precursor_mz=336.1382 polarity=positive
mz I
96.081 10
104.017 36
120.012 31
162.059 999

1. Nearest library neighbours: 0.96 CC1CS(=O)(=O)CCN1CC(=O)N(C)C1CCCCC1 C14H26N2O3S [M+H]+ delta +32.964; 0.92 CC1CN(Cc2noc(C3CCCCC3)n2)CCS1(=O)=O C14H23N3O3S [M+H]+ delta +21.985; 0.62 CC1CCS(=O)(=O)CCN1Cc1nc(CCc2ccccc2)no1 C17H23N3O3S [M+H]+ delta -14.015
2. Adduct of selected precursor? [M+H]+
3. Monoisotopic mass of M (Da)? 335.1304
4. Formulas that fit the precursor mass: C11H24F3N3OS2 (-1.1 ppm), C16H21N3O3S (+1.7 ppm), C11H22ClN7OS (+4.2 ppm), C13H23Cl2N5O (+8.8 ppm); 59 CHNOPSFCl formulas within 10 ppm
5. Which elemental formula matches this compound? C16H21N3O3S
6. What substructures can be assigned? sulfone; tertiary amine; benzene ring
7. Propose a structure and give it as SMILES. CC1CS(=O)(=O)CCN1Cc1nc(CCc2ccccc2)no1
8. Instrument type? Bruker timsTOF Pro 2
9. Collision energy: 20/40/60 eV combined
10. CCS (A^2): 170.2
